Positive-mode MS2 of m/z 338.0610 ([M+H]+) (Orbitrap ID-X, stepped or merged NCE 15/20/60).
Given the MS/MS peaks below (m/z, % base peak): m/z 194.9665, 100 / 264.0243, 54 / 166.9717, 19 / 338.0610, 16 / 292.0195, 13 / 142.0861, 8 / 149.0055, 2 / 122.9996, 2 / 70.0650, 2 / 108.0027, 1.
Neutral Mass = 337.0539
Precursor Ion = C16H17ClNO3S+
Fragments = 292.0195 C14H11ClNO2S+, 264.0243 C13H11ClNOS+, 194.9665 C9H4ClOS+, 166.9717 C8H4ClS+, 142.0861 C7H12NO2+
Neutral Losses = C2H6O (ethanol) to 292.0195
Formula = C16H16ClNO3S
Rdbe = 9
Groups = ester, amide, benzene ring, pyrrolidine, thiophene, aryl chloride
Smiles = CCOC(=O)C1CCCN1C(=O)c1sc2ccccc2c1Cl
